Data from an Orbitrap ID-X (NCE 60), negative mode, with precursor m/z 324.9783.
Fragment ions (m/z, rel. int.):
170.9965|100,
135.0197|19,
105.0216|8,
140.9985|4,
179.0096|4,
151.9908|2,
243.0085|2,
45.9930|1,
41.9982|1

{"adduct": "[M-H]-", "formula": "C13H8Cl2N2O4", "smiles": "c1cc([N+](=O)[O-])cc(Cl)c1NC(=O)c1cc(Cl)ccc1O", "name": "niclosamide"}
